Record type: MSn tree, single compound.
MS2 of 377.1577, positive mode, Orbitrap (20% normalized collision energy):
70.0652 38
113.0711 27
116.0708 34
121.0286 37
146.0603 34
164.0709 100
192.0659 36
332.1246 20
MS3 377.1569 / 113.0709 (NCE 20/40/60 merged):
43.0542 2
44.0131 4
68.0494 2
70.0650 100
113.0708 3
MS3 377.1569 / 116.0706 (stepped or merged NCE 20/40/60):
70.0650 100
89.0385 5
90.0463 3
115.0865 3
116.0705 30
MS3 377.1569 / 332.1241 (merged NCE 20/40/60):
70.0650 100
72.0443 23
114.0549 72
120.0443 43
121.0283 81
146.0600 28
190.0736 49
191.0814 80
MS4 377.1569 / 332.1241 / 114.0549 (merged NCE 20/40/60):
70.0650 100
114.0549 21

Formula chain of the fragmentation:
C16H21N6O5+, minus C11H12N4O4 gives C5H9N2O+
C16H21N6O5+, minus C11H11N5O3 gives C5H10NO2+
Adduct: [M+H]+
Formula: C16H20N6O5
Smiles: CC(C(=O)NC(CCCNC(N)=O)C(=O)O)n1nnc2ccccc2c1=O
